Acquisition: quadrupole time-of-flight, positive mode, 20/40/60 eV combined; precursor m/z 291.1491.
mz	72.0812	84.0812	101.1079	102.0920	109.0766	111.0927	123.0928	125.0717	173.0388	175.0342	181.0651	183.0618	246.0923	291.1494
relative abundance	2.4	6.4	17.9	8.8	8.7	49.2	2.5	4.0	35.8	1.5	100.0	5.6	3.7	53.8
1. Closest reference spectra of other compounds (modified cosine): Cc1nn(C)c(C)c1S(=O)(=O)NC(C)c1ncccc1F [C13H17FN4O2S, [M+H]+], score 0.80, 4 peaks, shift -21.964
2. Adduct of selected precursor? [M+H]+
3. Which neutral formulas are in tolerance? C11H22N4O3S (+1.9 ppm), C8H21ClF2N6O (-5.2 ppm), C17H23O2P (-6.0 ppm), C11H22F4N2S (-7.4 ppm), C11H19FN4O4 (+9.6 ppm); 21 CHNOPSFCl formulas within 10 ppm
4. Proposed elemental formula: C11H22N4O3S
5. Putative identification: N-[1-(dimethylamino)-3-hydroxypropan-2-yl]-1,3,5-trimethyl-1H-pyrazole-4-sulfonamide
6. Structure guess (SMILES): Cc1nn(C)c(C)c1S(=O)(=O)NC(CO)CN(C)C
